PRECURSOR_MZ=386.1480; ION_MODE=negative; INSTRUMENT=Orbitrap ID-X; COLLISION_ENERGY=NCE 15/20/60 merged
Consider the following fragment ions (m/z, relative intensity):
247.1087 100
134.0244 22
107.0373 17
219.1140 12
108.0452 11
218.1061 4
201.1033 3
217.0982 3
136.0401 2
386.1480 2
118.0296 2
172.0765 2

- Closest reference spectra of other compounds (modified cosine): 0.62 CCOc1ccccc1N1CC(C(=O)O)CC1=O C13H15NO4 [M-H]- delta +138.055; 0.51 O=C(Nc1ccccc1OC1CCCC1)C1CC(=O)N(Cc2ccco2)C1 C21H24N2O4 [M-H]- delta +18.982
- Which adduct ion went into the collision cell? [M-H]-
- MolecularFormula: C18H21N5O5
- Product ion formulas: 247.1087 C13H15N2O3-; 219.1140 C12H15N2O2-; 134.0244 C7H4NO2-
- Which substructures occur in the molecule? amide; urea; benzene ring; piperidine
- SMILES: Cc1noc(CNC(=O)N2CCC(C(=O)Nc3ccc4c(c3)OCO4)CC2)n1
